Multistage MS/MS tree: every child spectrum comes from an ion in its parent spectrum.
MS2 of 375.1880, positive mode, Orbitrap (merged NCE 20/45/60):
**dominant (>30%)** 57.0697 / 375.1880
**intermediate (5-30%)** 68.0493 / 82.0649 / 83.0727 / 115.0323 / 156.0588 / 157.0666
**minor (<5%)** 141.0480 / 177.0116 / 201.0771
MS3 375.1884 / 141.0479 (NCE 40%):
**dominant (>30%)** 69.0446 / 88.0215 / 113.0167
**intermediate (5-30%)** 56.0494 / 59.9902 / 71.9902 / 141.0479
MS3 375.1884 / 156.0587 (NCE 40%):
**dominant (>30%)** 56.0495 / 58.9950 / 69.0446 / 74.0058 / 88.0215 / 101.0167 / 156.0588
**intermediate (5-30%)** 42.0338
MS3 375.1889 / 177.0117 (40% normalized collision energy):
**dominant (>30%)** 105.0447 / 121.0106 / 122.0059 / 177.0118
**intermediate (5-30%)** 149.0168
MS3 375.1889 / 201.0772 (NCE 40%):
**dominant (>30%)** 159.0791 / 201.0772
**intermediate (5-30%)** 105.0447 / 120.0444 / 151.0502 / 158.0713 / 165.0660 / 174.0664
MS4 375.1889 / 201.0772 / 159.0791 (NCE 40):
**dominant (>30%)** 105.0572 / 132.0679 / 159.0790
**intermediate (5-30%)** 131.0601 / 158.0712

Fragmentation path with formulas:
C16H31N4O2S2+, minus C10H22N2O2S gives C6H9N2S+
C16H31N4O2S2+, minus C10H21NO2S gives C6H10N3S+
ADDUCT: [M+H]+
FORMULA: C16H30N4O2S2
SMILES: CCc1nsc(N2CCCN(S(=O)(=O)CCCC(C)(C)C)CC2)n1
